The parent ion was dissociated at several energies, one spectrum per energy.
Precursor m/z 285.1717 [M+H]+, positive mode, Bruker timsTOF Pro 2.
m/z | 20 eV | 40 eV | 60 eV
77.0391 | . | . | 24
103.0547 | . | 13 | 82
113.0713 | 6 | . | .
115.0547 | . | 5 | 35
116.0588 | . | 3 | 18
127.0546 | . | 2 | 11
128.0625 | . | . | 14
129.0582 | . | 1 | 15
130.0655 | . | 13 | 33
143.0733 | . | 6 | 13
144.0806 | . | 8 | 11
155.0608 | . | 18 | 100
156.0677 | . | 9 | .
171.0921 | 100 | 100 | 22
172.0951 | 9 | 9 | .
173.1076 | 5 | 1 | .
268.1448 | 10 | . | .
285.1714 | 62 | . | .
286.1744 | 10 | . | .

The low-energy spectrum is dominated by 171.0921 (C11H11N2+), the high-energy spectrum by 155.0608 (C10H7N2+).
Fragments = 171.0921 C11H11N2+; 155.0608 C10H7N2+; 144.0806 C10H10N+; 143.0733 C10H9N+; 130.0655 C9H8N+; 129.0582 C9H7N+; 128.0625 C10H8+; 127.0546 C10H7+
Formula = C16H20N4O
Smiles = Cn1cc(-c2cccc(CN3CCC(C(N)=O)C3)c2)cn1
